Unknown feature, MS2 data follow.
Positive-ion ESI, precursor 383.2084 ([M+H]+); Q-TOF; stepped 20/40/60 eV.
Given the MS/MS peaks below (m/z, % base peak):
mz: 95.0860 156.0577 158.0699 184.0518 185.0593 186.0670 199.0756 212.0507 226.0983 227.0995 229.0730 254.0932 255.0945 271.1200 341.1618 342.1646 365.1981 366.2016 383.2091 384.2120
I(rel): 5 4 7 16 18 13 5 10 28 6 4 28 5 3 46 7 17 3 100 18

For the [M+H]+ case the neutral comes to 383.2084 - 1.0073 = 382.2011 Da.
Accurate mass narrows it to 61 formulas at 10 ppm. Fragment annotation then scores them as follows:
C14H26N10OS -0.1 ppm, 59%
C12H28FN8O3P +1.4 ppm, 82%
C21H26N4O3 +1.7 ppm, 80%
Tied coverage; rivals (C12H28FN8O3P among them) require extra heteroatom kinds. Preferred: C21H26N4O3, +1.7 ppm, RDBE 11.
Main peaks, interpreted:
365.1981 C21H25N4O2+, loss of water (H2O)
341.1618 C18H21N4O3+, loss of propene (C3H6)
254.0932 C14H12N3O2+, loss of C7H15NO
226.0983 C13H12N3O+, loss of C8H15NO2
186.0670 C10H8N3O+, loss of C11H19NO2
184.0518 C10H6N3O+, loss of C11H21NO2
158.0699 C9H8N3+, loss of C12H19NO3
Substructures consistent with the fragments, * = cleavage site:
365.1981 *CC1(CC)CCCN1C(=O)c1cc(-c2ccco2)nc2c1cnn2C(C)C
341.1618 *n1ncc2c(C(=O)N3CCCC3(CC)CO)cc(-c3ccco3)nc21
254.0932 *C(=O)c1cc(-c2ccco2)nc2c1cnn2C(C)C
226.0983 *c1cc(-c2ccco2)nc2c1cnn2C(C)C
Hit: {2-ethyl-1-[6-(furan-2-yl)-1-(propan-2-yl)-1H-pyrazolo[3,4-b]pyridine-4-carbonyl]pyrrolidin-2-yl}methanol, C21H26N4O3, CCC1(CO)CCCN1C(=O)c1cc(-c2ccco2)nc2c1cnn2C(C)C
